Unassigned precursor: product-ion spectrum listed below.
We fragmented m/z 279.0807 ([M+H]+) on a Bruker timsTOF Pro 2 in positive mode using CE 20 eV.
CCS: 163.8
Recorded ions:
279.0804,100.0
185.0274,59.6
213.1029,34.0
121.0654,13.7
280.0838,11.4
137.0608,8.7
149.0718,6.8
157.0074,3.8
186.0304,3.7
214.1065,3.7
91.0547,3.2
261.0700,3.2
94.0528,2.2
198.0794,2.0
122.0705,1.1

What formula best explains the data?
C13H14N2O3S
Enter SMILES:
COc1ccc(S(=O)(=O)Nc2ccccn2)cc1C
